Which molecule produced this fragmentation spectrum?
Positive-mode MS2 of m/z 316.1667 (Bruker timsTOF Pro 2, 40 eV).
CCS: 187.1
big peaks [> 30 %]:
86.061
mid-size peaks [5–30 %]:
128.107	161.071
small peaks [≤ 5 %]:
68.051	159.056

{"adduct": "[M+H]+", "formula": "C17H21N3O3", "groups": "tertiary amine, benzene ring, morpholine", "smiles": "CC(C)N1CCOC(c2nc(-c3ccc4c(c3)CCO4)no2)C1"}
